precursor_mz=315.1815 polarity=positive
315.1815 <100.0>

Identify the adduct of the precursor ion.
[M+H]+
Which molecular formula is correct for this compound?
C17H22N4O2
Instrument:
Orbitrap ID-X
CE:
NCE 20
